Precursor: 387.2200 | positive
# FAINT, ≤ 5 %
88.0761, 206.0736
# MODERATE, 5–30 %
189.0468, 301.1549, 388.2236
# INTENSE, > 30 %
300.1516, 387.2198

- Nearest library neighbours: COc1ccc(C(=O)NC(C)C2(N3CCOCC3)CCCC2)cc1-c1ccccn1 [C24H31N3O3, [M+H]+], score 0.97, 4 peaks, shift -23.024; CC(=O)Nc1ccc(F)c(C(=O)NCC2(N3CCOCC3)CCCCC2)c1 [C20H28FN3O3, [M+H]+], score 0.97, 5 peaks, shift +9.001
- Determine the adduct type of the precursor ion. [M+H]+
- Monoisotopic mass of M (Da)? 386.2118
- What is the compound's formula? C21H27FN4O2
- What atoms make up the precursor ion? C21H28FN4O2+
- Any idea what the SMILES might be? C1CN(C2(CNC(=O)c3cncn3-c3ccc(F)cc3)CCCCC2)CCO1
- Exam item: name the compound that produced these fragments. 1-(4-fluorophenyl)-N-{[1-(morpholin-4-yl)cyclohexyl]methyl}-1H-imidazole-5-carboxamide
- MS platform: Bruker timsTOF Pro 2
- Collision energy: 20 eV
- Collision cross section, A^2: 189.7
